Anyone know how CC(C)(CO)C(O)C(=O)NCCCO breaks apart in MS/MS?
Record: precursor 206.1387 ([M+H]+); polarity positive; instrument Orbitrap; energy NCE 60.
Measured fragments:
**S (30-100%)** 43.0178 [C2H3O+] / 56.0130 [C2H2NO+] / 58.0650 [C3H8N+] / 67.0541 [C5H7+] / 76.0755 [C3H10NO+]
**M (5-30%)** 41.0385 [C3H5+] / 45.0334 [C2H5O+] / 46.0287 [CH4NO+] / 55.0541 [C4H7+] / 57.0698 [C4H9+] / 59.0490 [C3H7O+] / 69.0697 [C5H9+] / 74.0235 [C2H4NO2+] / 84.0442 [C4H6NO+] / 85.0646 [C5H9O+] / 95.0490 [C6H7O+]
**W (0-5%)** 65.0384 [C5H5+] / 83.0491 [C5H7O+] / 96.0806 [C6H10N+]
